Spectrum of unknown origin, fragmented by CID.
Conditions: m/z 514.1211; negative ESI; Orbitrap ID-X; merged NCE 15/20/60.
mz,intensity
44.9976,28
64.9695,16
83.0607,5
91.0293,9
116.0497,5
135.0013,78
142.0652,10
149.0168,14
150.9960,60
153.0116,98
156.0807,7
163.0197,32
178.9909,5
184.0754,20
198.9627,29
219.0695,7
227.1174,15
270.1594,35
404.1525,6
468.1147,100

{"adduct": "[M+HCOO]-", "neutral_mass": "469.1242", "precursor_ion": "C23H24N5O5S2-", "fragments": "468.1147 C22H22N5O3S2-; 135.0013 C6H3N2S-; 116.0497 C8H6N-; 91.0293 C5H3N2-; 64.9695 HO2S-", "neutral_losses": "CH2O2 (formic acid from the adduct) to 468.1147", "formula": "C22H23N5O3S2", "rdbe": "14", "groups": "amide, sulfonamide, benzene ring, indole, piperazine", "smiles": "c1cccc2[nH]cc(CCCC(=O)N3CCN(S(=O)(=O)c4cccc5nsnc45)CC3)c12"}
